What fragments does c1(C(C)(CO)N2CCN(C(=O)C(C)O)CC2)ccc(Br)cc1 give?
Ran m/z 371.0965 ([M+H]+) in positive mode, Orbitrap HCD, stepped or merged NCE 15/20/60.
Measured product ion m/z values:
30-100%: 87.0915 [C4H11N2+]; 159.1127 [C7H15N2O2+] | 5-30%: 43.0177 [C2H3O+]; 91.0540; 212.9910 [C9H10BrO+] | 0-5%: 44.0494 [C2H6N+]; 45.0334 [C2H5O+]; 85.0758 [C4H9N2+]; 113.1072 [C6H13N2+]; 116.0619 [C9H8+]; 134.0726 [C9H10O+]; 371.0962 [C16H24BrN2O3+]
